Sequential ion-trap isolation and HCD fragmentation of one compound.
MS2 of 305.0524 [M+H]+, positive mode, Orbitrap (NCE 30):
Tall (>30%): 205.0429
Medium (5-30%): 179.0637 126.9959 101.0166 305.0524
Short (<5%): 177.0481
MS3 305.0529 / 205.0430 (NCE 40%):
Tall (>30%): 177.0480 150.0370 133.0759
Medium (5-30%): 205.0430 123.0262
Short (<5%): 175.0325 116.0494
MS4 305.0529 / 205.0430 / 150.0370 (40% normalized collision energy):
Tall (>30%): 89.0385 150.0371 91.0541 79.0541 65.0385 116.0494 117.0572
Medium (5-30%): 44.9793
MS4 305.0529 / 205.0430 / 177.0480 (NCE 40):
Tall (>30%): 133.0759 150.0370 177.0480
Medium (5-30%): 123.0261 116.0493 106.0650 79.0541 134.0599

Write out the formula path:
C13H13N4OS2+, minus C3H4N2S gives C10H9N2OS+, minus C2HNO gives C8H8NS+
C13H13N4OS2+, minus C3H4N2S gives C10H9N2OS+, minus CO gives C9H9N2S+
Q: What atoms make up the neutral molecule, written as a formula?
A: C13H12N4OS2
Q: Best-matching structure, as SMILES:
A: Cc1cc(C)c2c(N)c(C(=O)Nc3nccs3)sc2n1
